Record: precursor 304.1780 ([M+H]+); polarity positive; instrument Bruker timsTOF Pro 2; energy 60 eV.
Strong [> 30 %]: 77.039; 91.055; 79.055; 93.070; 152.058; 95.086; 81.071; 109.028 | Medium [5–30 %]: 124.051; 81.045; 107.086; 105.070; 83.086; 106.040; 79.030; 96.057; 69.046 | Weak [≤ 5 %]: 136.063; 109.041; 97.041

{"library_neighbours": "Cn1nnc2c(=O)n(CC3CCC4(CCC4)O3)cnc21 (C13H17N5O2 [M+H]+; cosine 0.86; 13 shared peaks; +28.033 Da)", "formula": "C15H21N5O2", "fragments": "152.058 C5H6N5O+; 93.070 C7H9+; 91.055 C7H7+; 79.055 C6H7+; 77.039 C6H5+", "smiles": "Cn1nnc2c(=O)n(CC3CC4(CCCCC4)CO3)cnc21"}
